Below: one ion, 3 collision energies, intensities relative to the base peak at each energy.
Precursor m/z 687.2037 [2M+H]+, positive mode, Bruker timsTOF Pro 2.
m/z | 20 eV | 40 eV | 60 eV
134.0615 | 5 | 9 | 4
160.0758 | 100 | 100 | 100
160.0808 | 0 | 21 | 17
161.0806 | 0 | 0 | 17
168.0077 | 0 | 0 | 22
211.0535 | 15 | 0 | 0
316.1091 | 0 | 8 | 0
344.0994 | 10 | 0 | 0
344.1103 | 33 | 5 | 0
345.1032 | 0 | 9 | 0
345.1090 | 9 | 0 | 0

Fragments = 168.0077 C10H2NO2+; 160.0758 C10H10NO+
Formula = C17H14FN3O4
Smiles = O=[N+]([O-])c1ccc(C(=O)NC(C)c2ccc3c(c2)CC(=O)N3)c(F)c1
Name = 2-fluoro-4-nitro-N-[1-(2-oxo-2,3-dihydro-1H-indol-5-yl)ethyl]benzamide
